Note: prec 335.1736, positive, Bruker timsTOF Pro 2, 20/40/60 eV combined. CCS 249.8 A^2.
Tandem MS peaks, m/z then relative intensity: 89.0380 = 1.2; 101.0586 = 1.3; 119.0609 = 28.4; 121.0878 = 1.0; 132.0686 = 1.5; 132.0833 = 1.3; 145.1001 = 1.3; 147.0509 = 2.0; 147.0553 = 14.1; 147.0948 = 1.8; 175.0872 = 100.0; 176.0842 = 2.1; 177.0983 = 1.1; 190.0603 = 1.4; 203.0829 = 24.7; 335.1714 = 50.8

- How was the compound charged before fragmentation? [M+Na]+
- Formula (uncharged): C19H24N2O2
- Candidate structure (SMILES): COc1ccc(C)cc1CCNC(=O)c1ccc(N(C)C)cc1
